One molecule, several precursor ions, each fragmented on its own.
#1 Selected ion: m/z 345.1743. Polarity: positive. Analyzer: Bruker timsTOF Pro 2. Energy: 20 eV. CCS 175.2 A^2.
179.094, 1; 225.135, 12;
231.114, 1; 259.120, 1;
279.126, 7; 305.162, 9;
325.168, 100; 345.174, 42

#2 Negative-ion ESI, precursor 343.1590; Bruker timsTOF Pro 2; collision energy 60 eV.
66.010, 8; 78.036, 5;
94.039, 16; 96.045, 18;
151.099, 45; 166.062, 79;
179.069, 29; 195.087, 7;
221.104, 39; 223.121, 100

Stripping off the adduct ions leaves 344.1670 from 345.1743 as [M+H]+, 344.1663 from 343.1590 as [M-H]-.
formula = C15H22F2N4O3
fragments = from the [M+H]+ precursor, 325.168 C15H22FN4O3+, 305.162 C15H21N4O3+
smiles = CCOC(=O)c1nc(C2CCN(C(=O)CCC(C)(F)F)CC2)n[nH]1
